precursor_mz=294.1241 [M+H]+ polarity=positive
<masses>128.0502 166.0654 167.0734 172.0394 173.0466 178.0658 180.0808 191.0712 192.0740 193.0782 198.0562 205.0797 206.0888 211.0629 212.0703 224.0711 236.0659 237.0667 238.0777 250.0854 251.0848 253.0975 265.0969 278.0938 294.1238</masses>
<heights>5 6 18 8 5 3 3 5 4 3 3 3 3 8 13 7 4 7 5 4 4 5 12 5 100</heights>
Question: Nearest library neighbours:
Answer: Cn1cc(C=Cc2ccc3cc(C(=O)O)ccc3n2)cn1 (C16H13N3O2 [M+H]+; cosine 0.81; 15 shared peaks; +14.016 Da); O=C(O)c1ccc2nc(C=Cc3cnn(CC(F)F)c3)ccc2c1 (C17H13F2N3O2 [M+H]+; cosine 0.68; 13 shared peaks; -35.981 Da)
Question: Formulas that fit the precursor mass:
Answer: C17H15N3O2 (+1.4 ppm), C14H19ClF3N (+3.5 ppm), C12H16ClN7 (+4.3 ppm); 27 CHNOPSFCl formulas within 10 ppm
Question: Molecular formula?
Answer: C17H15N3O2
Question: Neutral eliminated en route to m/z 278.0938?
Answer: CH4
Question: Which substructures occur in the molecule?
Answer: carboxylic acid; benzene ring; pyridine; pyrazole
Question: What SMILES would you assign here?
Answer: Cc1nn(C)cc1C=Cc1ccc2cc(C(=O)O)ccc2n1
Question: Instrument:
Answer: Bruker timsTOF Pro 2
Question: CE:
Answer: stepped 20/40/60 eV
Question: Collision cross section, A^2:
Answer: 167.6
